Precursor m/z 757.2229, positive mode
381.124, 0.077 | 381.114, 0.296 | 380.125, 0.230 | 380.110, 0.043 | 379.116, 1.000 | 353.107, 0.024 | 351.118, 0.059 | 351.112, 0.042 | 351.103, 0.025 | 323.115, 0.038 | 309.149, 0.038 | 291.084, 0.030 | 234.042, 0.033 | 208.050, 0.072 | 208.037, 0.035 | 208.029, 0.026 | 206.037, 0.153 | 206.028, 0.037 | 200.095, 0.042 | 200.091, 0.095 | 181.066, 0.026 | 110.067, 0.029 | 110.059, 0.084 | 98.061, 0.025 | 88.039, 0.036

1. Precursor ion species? [2M+H]+
2. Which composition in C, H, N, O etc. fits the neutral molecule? C17H19ClN4O4
3. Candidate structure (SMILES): OC(=O)CC1CN(C(=O)c2nnn(-c3cccc(Cl)c3)c2CC)CCO1
4. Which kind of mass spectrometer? Bruker timsTOF Pro 2
5. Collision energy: 20/40/60 eV combined
6. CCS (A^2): 265.2
